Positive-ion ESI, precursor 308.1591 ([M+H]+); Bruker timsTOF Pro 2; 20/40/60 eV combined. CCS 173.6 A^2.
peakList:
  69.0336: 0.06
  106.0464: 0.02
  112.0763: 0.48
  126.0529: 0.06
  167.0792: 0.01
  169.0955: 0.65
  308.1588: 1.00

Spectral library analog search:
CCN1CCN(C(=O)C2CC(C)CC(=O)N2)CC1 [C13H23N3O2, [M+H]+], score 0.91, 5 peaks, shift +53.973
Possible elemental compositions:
C13H20F3N3O2 (+3.5 ppm), C18H23ClFN (+4.9 ppm), C16H19F2N3O (+7.2 ppm); 21 CHNOPSFCl formulas within 10 ppm
Best-fit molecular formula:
C13H20F3N3O2
Determine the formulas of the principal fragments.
169.0955 C6H12F3N2+, 126.0529 C4H7F3N+, 112.0763 C6H10NO+, 69.0336 C4H5O+
Propose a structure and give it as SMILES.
CC1CC(=O)NC(C(=O)N2CCN(CC(F)(F)F)CC2)C1
